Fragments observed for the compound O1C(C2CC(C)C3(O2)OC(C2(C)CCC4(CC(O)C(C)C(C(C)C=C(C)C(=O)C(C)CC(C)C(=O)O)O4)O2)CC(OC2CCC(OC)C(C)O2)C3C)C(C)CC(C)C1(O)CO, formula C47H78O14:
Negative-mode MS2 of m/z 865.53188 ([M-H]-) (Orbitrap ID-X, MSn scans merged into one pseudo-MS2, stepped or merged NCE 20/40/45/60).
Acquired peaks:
**tall (above 30% of base peak)** 73.02930 [C3H5O2-],135.08146 [C9H11O-],137.09703 [C9H13O-]
**medium (5-30%)** 85.06576 [C5H9O-],111.08134 [C7H11O-],171.10250 [C9H15O3-],251.16438 [C15H23O3-],865.53097 [C47H77O14-]
**short (below 5%)** 55.01872 [C3H3O-],85.02924 [C4H5O2-],87.04473 [C4H7O2-],109.06569 [C7H9O-],119.08652,121.06580 [C8H9O-],123.08110 [C8H11O-],153.09197 [C9H13O2-]
